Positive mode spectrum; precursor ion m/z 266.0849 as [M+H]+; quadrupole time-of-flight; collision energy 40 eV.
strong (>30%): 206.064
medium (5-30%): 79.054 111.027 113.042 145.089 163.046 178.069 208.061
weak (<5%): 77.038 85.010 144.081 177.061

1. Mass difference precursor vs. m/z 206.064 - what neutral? C2H4O2
2. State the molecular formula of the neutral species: C13H15NO3S
3. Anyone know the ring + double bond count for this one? 7
4. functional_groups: ester; methoxy; furan; thiazole
5. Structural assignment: COC(=O)C(C)(C)c1nc(-c2ccco2)sc1C
